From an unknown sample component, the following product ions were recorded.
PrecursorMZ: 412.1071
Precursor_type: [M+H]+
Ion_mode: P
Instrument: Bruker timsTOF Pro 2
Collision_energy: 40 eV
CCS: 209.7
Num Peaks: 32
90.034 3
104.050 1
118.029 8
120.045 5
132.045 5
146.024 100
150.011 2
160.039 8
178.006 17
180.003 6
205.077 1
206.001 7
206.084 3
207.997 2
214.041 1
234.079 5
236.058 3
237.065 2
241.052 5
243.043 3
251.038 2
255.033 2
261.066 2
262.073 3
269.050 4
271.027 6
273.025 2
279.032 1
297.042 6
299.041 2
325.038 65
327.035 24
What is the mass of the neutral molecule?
411.0986
Which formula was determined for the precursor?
C21H19ClN3O4+
State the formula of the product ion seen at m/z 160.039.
C9H6NO2+
Anyone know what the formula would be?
C21H18ClN3O4
Degree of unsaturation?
14
Functional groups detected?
amide; benzene ring; morpholine; aryl chloride
Please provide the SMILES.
c1cc(NC(=O)c2cc(-c3cccc(Cl)c3)no2)cc(C(=O)N2CCOCC2)c1
